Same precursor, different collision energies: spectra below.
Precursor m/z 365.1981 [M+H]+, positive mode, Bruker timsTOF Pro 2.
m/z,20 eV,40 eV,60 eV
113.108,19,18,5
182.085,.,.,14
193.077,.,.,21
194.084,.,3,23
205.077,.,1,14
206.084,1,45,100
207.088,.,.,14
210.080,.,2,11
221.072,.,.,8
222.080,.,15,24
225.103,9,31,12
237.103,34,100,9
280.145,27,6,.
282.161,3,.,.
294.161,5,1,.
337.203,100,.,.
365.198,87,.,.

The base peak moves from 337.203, C20H25N4O+, at the lowest energy to 206.084, C14H10N2+, at the highest.
Label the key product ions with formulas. 337.203 C20H25N4O+, 280.145 C17H18N3O+, 237.103 C15H13N2O+, 225.103 C14H13N2O+, 222.080 C14H10N2O+, 210.080 C13H10N2O+, 206.084 C14H10N2+, 205.077 C14H9N2+. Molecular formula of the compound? C21H24N4O2. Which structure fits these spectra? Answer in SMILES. COc1ccc(-n2c(CN3CCCNC(=O)C3C)nc3ccccc32)cc1.
